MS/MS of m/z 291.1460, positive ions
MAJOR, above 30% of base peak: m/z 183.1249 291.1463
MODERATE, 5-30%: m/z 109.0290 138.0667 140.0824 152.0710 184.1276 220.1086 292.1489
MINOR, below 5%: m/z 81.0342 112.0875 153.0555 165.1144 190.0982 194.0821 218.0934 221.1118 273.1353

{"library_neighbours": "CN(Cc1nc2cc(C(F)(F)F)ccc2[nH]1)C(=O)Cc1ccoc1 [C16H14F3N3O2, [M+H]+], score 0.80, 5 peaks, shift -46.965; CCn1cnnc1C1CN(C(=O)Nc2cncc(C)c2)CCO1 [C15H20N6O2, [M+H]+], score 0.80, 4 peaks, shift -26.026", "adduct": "[M+H]+", "candidate_formulas": "C14H18N4O3 (+2.9 ppm), C11H22ClF3N2O (+5.0 ppm), C14H21ClF2N2 (+8.9 ppm), C9H16F2N8O (-9.6 ppm); 19 CHNOPSFCl formulas within 10 ppm", "formula": "C14H18N4O3", "precursor_ion": "C14H19N4O3+", "fragments": "183.1249 C8H15N4O+, 152.0710 C8H10NO2+, 140.0824 C6H10N3O+, 138.0667 C6H8N3O+, 109.0290 C6H5O2+", "smiles": "CCc1n[nH]c(C2CN(C(=O)Cc3ccoc3)CCO2)n1", "instrument": "Bruker timsTOF Pro 2", "collision_energy": "20 eV", "ccs": "162.7"}
